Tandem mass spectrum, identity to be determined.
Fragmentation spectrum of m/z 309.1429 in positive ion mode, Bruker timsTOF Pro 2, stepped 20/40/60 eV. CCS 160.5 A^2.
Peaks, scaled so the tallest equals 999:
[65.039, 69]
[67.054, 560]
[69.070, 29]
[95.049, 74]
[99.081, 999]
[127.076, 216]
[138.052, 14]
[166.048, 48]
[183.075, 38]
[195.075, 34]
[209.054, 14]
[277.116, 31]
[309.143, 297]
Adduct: [M+H]+
Precursor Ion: C13H20F3N2O3+
Formula: C13H19F3N2O3
Rdbe: 4
Smiles: COCC1(C(=O)N2CC(C(N)=O)C(C(F)(F)F)C2)CCC1
Name: (3S,4S)-1-[1-(methoxymethyl)cyclobutanecarbonyl]-4-(trifluoromethyl)pyrrolidine-3-carboxamide
